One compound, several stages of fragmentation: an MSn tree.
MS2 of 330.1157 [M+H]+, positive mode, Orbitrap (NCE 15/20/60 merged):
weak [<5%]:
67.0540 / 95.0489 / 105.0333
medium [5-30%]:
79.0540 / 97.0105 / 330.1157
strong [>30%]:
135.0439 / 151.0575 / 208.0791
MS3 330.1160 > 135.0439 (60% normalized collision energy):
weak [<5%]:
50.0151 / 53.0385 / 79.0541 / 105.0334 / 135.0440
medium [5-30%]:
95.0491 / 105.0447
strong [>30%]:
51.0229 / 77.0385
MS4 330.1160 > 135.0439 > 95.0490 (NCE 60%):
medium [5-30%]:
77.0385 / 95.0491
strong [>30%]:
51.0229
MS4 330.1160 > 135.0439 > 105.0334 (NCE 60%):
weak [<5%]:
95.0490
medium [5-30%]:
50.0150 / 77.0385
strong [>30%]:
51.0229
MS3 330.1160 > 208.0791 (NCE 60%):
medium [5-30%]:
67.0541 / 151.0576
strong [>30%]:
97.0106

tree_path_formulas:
C18H20NO3S+ -(C10H13NOS)-> C8H7O2+ -(C2O)-> C6H7O+
C18H20NO3S+ -(C10H13NOS)-> C8H7O2+ -(CH2O)-> C7H5O+
C18H20NO3S+ -(C7H6O2)-> C11H14NOS+
What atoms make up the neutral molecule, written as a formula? C18H19NO3S. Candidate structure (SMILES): O=C(NCc1ccc2c(c1)OCO2)C1(c2cccs2)CCCC1.
